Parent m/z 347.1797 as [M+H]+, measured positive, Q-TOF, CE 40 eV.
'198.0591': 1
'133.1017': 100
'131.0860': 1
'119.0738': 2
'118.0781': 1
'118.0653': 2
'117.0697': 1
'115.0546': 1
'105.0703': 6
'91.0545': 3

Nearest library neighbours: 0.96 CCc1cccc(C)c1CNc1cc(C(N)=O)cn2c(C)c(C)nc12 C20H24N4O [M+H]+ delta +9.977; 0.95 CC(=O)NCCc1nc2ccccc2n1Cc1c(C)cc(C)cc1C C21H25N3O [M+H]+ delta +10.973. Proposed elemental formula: C19H26N2O2S. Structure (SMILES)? Cc1cc(C)c(CNC(C)c2cccc(NS(C)(=O)=O)c2)cc1C.
